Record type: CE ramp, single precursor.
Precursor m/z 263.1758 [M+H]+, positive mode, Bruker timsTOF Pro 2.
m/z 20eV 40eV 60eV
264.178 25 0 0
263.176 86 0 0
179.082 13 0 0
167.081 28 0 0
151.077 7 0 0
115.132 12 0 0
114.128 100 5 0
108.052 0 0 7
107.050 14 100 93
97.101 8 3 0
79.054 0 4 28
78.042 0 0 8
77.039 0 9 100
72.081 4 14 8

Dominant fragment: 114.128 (C7H16N+) at low energy, 77.039 (C6H5+) at high energy.
Anyone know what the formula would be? C15H22N2O2. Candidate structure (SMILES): CC(C)C1(CNC(=O)NCc2cccc(O)c2)CC1. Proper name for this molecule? 1-[(3-hydroxyphenyl)methyl]-3-{[1-(propan-2-yl)cyclopropyl]methyl}urea.
